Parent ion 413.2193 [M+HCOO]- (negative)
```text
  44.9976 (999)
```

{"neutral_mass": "368.2212", "candidate_formulas": "C21H28N4O2 (-0.4 ppm), C12H30FN8O2P (-0.7 ppm), C13H32N6O4S (+1.4 ppm), C14H28N10S (-2.2 ppm); 19 CHNOPSFCl formulas within 5 ppm", "formula": "C21H28N4O2", "rdbe": "10", "smiles": "CCN(CC)c1ncc2c(n1)CCC(C(=O)NCc1cccc(OC)c1)C2", "name": "2-(DIETHYLAMINO)-N-[(3-METHOXYPHENYL)METHYL]-5,6,7,8-TETRAHYDROQUINAZOLINE-6-CARBOXAMIDE", "instrument": "Orbitrap ID-X", "collision_energy": "NCE 20"}
